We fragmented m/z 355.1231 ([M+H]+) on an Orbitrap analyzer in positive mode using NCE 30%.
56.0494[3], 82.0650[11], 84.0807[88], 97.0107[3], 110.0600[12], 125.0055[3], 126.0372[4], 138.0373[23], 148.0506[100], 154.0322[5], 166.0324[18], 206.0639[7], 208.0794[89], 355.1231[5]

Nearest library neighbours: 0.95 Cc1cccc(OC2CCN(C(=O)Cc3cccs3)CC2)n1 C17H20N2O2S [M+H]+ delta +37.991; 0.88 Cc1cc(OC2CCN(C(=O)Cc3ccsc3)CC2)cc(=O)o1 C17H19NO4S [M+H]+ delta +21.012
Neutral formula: C18H18N4O2S
Major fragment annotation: 208.0794 C11H14NOS+, 206.0639 C11H12NOS+, 166.0324 C8H8NOS+, 148.0506 C7H6N3O+, 138.0373 C7H8NS+, 110.0600 C6H8NO+, 84.0807 C5H10N+, 82.0650 C5H8N+
Structure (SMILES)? O=C(Cc1cccs1)N1CCC(n2cnc3ncccc3c2=O)CC1
